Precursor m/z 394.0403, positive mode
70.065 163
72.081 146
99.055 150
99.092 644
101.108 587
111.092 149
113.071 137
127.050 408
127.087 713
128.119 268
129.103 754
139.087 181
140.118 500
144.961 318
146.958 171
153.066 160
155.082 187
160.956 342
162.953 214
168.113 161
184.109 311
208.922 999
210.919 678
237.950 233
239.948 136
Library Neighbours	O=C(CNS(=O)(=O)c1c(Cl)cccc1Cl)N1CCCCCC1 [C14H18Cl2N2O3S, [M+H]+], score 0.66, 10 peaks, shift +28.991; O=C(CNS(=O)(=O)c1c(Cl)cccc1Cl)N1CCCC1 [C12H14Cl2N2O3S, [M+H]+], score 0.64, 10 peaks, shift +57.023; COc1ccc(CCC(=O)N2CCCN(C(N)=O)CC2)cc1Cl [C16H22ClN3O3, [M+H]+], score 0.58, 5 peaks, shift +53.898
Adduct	[M+H]+
Neutral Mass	393.0317
Formula	C14H17Cl2N3O4S
Fragments	208.922 C6H3Cl2O2S+, 144.961 C6H3Cl2+, 140.118 C7H14N3+, 129.103 C6H13N2O+, 127.087 C6H11N2O+, 127.050 C5H7N2O2+, 101.108 C5H13N2+, 99.092 C5H11N2+
Smiles	CN1CCCN(C(=O)CNS(=O)(=O)c2c(Cl)cccc2Cl)CC1=O
Instrument	Bruker timsTOF Pro 2
Collision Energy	40 eV
Ccs	178.3
